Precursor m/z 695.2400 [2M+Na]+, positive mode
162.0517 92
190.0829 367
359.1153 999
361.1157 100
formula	C15H20N4O3S
instrument	Bruker timsTOF Pro 2
collision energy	20/40/60 eV combined
ccs	260.1
